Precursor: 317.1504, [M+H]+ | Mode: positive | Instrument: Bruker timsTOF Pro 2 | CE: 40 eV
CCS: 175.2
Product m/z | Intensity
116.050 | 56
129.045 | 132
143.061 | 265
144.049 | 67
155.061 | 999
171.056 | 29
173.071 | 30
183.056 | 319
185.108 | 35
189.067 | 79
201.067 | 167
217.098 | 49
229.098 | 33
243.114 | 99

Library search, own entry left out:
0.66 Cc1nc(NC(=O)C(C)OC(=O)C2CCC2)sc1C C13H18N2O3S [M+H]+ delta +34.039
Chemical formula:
C17H20N2O4
Key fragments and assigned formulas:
243.114 C14H15N2O2+, 217.098 C12H13N2O2+, 201.067 C11H9N2O2+, 189.067 C10H9N2O2+, 185.108 C12H13N2+, 183.056 C11H7N2O+, 155.061 C10H7N2+, 143.061 C9H7N2+
Functional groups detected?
ester; amide; benzene ring; pyridine
Putative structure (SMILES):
C(=O)(OCC)c1cc(NC(=O)COC(C)C)c2ccccc2n1
